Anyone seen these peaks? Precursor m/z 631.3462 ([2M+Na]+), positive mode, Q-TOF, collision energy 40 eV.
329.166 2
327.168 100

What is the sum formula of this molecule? C17H24N2O3
How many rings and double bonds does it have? 7
